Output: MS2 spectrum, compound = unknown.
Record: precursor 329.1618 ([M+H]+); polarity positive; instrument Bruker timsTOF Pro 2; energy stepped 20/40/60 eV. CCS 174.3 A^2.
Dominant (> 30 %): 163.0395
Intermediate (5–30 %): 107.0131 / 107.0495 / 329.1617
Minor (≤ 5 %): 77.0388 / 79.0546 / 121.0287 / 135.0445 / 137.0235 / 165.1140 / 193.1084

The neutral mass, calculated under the [M+H]+ assumption, is 329.1618 - 1.0073 = 328.1545 Da.
At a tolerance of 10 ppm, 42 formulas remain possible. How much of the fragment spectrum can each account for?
C14H21FN4O4 -0.5 ppm, 100%
C10H20N10OS +0.9 ppm, 100%
C17H20N4O3 +3.0 ppm, 100%
Candidate C17H20N4O3 preferred (+3.0 ppm, RDBE 10); candidates such as C14H21FN4O4 achieve the same coverage only with more heteroatom kinds.
Taking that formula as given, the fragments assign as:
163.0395 C9H7O3+, loss of C8H14N4
135.0445 C8H7O2+, loss of C9H14N4O
107.0495 C7H7O+, loss of C10H14N4O2
107.0131 C6H3O2+, loss of C11H18N4O
79.0546 C6H7+, loss of C11H14N4O3
77.0388 C6H5+, loss of C11H16N4O3; phenyl
Bond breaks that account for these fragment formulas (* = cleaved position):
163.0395 *C(=O)c1cccc2c1OCCO2
135.0445 *c1cccc2c1OCCO2
Verdict: Cn1cnnc1C1CCN(C(=O)c2cccc3c2OCCO3)CC1 (formula C17H20N4O3).
